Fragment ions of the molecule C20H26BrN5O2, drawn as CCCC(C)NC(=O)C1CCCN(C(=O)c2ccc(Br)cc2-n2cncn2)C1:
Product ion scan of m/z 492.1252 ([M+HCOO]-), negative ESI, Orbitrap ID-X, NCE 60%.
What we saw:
Tall: [44.998]
Medium: [78.919	194.956	197.166]
Short: [128.108	237.962]
